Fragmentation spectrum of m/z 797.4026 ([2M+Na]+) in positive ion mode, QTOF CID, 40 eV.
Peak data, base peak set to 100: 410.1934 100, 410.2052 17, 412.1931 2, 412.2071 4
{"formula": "C23H25N5O", "fragments": "410.1934 C23H25N5NaO+"}
